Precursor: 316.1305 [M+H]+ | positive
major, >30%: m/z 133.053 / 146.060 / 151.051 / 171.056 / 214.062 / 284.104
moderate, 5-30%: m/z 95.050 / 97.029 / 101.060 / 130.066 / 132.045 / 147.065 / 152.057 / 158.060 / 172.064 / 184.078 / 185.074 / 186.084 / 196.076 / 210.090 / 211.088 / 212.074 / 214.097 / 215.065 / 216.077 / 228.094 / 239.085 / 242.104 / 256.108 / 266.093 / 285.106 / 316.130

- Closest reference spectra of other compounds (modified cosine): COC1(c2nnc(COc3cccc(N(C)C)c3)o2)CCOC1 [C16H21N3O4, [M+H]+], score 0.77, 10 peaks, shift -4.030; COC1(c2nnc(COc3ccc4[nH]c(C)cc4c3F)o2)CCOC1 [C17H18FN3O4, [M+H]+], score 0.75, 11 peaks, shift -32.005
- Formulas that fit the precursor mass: C11H20F3N3O2S (+1.2 ppm), C9H23ClN5O3P (+1.6 ppm), C16H23ClFNS (+2.7 ppm), C16H17N3O4 (+4.2 ppm), C11H18ClN7O2 (+6.9 ppm); 43 CHNOPSFCl formulas within 10 ppm
- Which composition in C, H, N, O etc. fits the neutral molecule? C16H17N3O4
- Can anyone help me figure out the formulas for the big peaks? 284.104 C15H14N3O3+, 214.062 C11H8N3O2+, 151.051 C7H7N2O2+
- Neutral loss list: CH4O (methanol) to 284.104
- Detected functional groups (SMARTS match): methoxy, benzene ring, indole
- Assigned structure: COC1(c2nnc(COc3ccc4[nH]ccc4c3)o2)CCOC1
- Any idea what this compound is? 5-{[5-(3-methoxyoxolan-3-yl)-1,3,4-oxadiazol-2-yl]methoxy}-1H-indole
- Which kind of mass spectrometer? Bruker timsTOF Pro 2
- Which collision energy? 20 eV
